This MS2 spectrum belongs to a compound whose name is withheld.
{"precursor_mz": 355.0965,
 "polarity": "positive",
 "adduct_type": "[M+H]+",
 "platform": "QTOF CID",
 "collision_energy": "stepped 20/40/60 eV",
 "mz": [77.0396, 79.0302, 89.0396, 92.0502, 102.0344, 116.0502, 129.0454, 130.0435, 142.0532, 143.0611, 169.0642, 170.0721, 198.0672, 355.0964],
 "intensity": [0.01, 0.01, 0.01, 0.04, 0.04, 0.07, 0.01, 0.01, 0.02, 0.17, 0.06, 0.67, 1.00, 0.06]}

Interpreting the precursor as [M+H]+ gives M = 355.0965 - 1.0073, i.e. 354.0892 Da.
Of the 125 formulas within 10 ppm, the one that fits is C18H15ClN4O2 (+2.5 ppm, RDBE 13).
Formulas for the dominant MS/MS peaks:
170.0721 C10H8N3+, loss of C8H8ClNO2
102.0344 C7H4N+, loss of C11H12ClN3O2
92.0502 C6H6N+, loss of C12H10ClN3O2
These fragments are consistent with N-(4-chloro-2-methoxyphenyl)-3-[(pyrazin-2-yl)amino]benzamide, C18H15ClN4O2 (COc1cc(Cl)ccc1NC(=O)c1cccc(Nc2cnccn2)c1).
